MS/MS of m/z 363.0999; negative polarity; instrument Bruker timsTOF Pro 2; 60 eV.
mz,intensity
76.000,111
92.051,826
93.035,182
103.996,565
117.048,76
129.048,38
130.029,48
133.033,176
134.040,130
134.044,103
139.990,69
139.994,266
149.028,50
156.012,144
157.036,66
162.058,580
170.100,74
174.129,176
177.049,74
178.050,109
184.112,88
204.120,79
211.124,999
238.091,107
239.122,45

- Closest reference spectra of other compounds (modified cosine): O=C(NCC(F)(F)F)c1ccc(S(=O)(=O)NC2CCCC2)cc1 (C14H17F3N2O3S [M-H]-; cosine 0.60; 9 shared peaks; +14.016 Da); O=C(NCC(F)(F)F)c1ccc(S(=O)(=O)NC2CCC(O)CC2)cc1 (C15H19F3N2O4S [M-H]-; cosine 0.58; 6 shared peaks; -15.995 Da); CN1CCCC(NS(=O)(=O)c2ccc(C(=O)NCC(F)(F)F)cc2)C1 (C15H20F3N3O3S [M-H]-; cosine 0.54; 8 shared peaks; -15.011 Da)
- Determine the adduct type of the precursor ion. [M-H]-
- What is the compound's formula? C15H19F3N2O3S
- Note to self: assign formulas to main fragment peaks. 139.994 C6H4O2S-; 103.996 C3F2NO-; 92.051 C6H6N-
- The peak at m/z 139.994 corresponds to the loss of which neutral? C9H14F3N2O
- Record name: 4-(cyclohexylsulfamoyl)-N-(2,2,2-trifluoroethyl)benzamide
- In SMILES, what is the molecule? O=C(NCC(F)(F)F)c1ccc(S(=O)(=O)NC2CCCCC2)cc1
